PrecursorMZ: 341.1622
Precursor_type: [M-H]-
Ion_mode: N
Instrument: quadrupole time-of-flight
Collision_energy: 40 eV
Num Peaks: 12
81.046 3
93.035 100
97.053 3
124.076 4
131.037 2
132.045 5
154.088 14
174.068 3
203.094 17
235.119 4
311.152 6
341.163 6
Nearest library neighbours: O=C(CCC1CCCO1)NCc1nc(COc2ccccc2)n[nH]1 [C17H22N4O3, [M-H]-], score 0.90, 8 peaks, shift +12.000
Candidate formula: C18H22N4O3
Which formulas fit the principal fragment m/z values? 311.152 C17H19N4O2-; 235.119 C11H15N4O2-; 203.094 C10H11N4O-; 154.088 C8H12NO2-; 124.076 C7H10NO-; 93.035 C6H5O-
Q: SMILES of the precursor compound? c1(CNC(=O)C2CC23CCOCC3)nc(COc2ccccc2)n[nH]1
